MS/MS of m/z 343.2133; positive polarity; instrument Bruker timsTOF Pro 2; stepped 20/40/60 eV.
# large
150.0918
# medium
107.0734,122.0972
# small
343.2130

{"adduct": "[M+H]+", "neutral_mass": "342.2056", "precursor_ion": "C19H27N4O2+", "fragments": "150.0918 C9H12NO+; 122.0972 C8H12N+; 107.0734 C7H9N+", "formula": "C19H26N4O2", "rdbe": "9", "groups": "methoxy, tertiary amine, pyridine, pyrrolidine", "smiles": "COc1cc(C)c(CN2CC3CCCC3(c3nnc(C)o3)C2)c(C)n1"}
